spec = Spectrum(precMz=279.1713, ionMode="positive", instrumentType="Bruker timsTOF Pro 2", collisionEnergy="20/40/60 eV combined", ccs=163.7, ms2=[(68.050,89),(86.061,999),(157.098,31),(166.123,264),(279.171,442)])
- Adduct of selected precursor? [M+H]+
- What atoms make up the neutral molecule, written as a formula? C15H22N2O3
- Structure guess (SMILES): C1NC(C(=O)NCCOc2c(C)cccc2C)CC1O
- State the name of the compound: N-[2-(2,6-dimethylphenoxy)ethyl]-4-hydroxypyrrolidine-2-carboxamide
